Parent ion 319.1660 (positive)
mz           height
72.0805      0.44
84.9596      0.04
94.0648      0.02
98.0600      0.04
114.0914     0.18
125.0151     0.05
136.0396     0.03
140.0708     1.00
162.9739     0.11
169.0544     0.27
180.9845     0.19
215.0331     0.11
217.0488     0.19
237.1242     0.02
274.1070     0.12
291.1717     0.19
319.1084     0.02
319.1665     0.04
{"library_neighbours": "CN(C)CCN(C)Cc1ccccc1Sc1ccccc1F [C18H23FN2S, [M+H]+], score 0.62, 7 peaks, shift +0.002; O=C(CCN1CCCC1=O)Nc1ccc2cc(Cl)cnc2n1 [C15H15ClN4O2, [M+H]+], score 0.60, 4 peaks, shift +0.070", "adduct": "[M+H]+", "formula": "C17H22N2O4", "fragments": "291.1717 C16H23N2O3+; 274.1070 C15H16NO4+; 140.0708 C7H10NO2+; 114.0914 C6H12NO+; 72.0805 C4H10N+", "smiles": "CCCOc1ccccc1N1C(=O)CC(N2CCOCC2)C1=O", "instrument": "Orbitrap ID-X", "collision_energy": "NCE 30%"}
